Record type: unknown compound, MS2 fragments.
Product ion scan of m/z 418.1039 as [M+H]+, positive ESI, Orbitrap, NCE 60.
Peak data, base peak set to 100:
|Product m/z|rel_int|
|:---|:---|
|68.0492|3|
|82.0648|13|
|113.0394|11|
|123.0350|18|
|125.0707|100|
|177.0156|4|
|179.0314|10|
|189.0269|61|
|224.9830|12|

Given [M+H]+, one obtains M = 418.1039 - 1.0073 = 417.0966 Da.
113 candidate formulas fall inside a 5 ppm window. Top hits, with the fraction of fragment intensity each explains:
C14H17ClFN7O5 +0.6 ppm, 100%
C17H18F3N3O4S -0.9 ppm, 100%
C13H17FN7O6P +1.0 ppm, 100%
Product-ion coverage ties C17H18F3N3O4S with C14H17ClFN7O5; formula assigned as C17H18F3N3O4S (-0.9 ppm, RDBE 9).
Annotated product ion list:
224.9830 C7H4F3O3S+, loss of C10H15N3O
125.0707 C6H9N2O+, loss of C11H10F3NO3S
68.0492 C4H6N+, loss of C13H13F3N2O4S
With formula C17H18F3N3O4S, the structure that explains the spectrum is Cc1cc(C)nc(OC2CCN(S(=O)(=O)c3ccc(OC(F)(F)F)cc3)C2)n1.
Stereo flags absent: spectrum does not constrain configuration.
